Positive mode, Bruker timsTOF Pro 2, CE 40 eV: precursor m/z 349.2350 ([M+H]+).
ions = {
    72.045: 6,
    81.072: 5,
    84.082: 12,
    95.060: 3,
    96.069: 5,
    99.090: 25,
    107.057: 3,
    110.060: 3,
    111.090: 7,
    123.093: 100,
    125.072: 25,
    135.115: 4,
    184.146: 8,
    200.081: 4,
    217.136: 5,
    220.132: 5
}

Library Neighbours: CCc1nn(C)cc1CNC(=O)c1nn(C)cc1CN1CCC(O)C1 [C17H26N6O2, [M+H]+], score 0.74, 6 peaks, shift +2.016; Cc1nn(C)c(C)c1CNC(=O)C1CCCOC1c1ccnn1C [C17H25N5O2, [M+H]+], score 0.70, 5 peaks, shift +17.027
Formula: C17H28N6O2
Precursor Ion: C17H29N6O2+
Smiles: CCc1nn(C)cc1CNC(=O)N1CCN(CC(=O)NC2CC2)CC1
Name: 4-[(cyclopropylcarbamoyl)methyl]-N-[(3-ethyl-1-methyl-1H-pyrazol-4-yl)methyl]piperazine-1-carboxamide
